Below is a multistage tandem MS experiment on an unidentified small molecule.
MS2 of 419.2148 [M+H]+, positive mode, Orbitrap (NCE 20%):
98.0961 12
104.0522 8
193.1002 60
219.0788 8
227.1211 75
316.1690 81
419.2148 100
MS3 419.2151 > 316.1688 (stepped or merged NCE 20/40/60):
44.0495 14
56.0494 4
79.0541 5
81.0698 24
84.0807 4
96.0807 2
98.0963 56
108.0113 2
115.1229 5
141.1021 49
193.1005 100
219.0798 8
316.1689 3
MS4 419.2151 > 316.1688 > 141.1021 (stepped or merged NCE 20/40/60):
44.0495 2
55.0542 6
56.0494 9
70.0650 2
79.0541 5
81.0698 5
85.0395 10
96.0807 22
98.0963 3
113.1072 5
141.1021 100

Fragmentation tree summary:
C18H35N4O3S2+ -(C4H9NS)-> C14H26N3O3S+ -(C7H13NO2S)-> C7H13N2O+
Elemental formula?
C18H34N4O3S2
Please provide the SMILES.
CS(=O)(=O)NCC1CCCCN1C(=O)NCC1(N2CCSCC2)CCCC1
